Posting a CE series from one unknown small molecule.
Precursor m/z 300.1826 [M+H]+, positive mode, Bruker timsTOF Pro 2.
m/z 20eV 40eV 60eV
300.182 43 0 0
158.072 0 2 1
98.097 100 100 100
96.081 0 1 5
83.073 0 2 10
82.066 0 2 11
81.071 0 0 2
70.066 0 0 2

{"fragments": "98.097 C6H12N+; 82.066 C5H8N+", "formula": "C16H21N5O", "smiles": "CCC1(C(=O)NCc2cccc(-n3cncn3)c2)CCCN1"}
